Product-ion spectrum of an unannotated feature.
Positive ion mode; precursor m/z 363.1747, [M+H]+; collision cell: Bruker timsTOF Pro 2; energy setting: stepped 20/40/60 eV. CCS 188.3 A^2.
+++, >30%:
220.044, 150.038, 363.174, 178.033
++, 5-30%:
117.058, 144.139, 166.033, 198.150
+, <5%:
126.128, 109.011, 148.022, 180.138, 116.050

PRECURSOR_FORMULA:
C19H27N2O3S+
The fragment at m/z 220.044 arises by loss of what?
C8H17NO
Give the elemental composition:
C19H26N2O3S
Determine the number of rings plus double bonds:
8
Structure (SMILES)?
CCC1(CO)CCN(C(=O)CCN2C(=O)CSc3ccccc32)CC1
